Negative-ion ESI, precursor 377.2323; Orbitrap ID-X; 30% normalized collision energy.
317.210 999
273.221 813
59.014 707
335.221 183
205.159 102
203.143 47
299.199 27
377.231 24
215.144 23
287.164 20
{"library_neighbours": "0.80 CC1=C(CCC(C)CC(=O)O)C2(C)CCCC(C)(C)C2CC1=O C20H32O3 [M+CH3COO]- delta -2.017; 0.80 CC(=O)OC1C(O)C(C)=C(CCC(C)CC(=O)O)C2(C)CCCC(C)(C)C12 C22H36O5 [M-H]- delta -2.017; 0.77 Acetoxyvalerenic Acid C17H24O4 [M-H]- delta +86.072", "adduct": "[M-H]-", "formula": "C22H34O5", "smiles": "CC(=O)OC1C(=O)C(C)=C(CCC(C)CC(=O)O)C2(C)CCCC(C)(C)C12"}
